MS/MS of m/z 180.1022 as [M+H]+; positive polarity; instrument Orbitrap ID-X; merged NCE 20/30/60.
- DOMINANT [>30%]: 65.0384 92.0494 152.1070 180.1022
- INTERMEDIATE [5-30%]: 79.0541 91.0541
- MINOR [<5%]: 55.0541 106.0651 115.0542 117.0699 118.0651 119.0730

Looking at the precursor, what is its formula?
C10H14NO2+
Neutral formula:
C10H13NO2
Chemical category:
Pyridines and derivatives / Pyridinecarboxylic acids and derivatives
Which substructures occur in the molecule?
carboxylic acid; pyridine
Can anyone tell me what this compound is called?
fusaric acid
2D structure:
CCCCc1ccc(C(=O)O)nc1
In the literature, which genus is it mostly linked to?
Fusarium
